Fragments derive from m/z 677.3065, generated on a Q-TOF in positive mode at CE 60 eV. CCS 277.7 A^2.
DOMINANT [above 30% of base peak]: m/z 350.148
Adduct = [2M+Na]+
Formula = C18H21N3O3
Fragments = 350.148 C18H21N3NaO3+
